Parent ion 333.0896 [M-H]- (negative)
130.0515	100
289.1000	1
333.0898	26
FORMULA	C16H15FN2O5
PRECURSOR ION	C16H14FN2O5-
FRAGMENTS	130.0515 C5H8NO3-
GROUPS	carboxylic acid; amide; benzene ring; morpholine; aryl fluoride
SMILES	C1(C(=O)O)CN(C(=O)Cc2coc(-c3ccc(F)cc3)n2)CCO1
INSTRUMENT	Bruker timsTOF Pro 2
COLLISION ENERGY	20 eV
CCS	180.9
